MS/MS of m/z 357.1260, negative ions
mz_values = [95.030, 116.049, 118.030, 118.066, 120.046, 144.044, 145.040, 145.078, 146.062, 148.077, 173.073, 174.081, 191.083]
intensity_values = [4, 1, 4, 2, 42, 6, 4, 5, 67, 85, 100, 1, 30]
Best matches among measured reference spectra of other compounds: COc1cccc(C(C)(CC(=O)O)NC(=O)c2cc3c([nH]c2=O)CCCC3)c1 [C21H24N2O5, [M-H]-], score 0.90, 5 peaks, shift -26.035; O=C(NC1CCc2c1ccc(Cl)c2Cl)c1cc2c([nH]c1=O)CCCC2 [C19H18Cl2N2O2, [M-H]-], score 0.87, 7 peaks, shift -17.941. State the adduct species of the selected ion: [M-H]-. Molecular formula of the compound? C19H19FN2O4. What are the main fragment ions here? 148.077 C9H10NO-, 146.062 C9H8NO-, 120.046 C7H6NO-. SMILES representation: O=C(O)CC(NC(=O)c1cc2c([nH]c1=O)CCCC2)c1ccc(F)cc1. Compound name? 3-(4-fluorophenyl)-3-[(2-oxo-1,2,5,6,7,8-hexahydroquinolin-3-yl)formamido]propanoic acid. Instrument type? Bruker timsTOF Pro 2. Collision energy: 60 eV. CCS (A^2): 189.8.
